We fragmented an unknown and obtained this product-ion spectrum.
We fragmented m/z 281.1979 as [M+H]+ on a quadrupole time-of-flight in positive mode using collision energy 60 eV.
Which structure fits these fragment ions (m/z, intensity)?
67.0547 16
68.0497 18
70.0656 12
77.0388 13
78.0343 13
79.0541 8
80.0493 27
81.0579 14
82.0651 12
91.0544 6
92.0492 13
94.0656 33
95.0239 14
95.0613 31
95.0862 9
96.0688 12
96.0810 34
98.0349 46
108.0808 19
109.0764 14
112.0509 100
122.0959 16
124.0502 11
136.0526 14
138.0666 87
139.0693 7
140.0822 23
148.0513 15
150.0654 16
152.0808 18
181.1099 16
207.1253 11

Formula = C14H24N4O2
Smiles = CC1(C)CCC(CN2CCCC(c3nc(=O)[nH][nH]3)C2)O1
